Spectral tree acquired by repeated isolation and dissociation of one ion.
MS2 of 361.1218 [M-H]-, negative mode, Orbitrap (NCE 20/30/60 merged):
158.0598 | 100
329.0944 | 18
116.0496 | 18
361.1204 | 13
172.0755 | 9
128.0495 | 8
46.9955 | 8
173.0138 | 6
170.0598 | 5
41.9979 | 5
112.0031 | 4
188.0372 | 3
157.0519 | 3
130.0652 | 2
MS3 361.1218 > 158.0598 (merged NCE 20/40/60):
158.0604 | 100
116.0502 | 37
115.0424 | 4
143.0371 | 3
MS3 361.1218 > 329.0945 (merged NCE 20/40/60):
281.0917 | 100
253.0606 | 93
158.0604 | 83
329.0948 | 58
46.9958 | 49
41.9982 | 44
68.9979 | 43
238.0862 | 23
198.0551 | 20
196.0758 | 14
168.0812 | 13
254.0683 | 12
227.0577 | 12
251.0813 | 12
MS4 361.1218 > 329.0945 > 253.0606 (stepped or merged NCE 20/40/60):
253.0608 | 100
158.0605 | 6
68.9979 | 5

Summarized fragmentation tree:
C18H21N2O4S- -(CH4O)-> C17H17N2O3S- -(C3H8S)-> C14H9N2O3-
1. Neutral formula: C18H22N2O4S
2. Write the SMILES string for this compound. COC(=O)C(CCSC)NC(=O)Cn1cc(C(C)=O)c2ccccc21
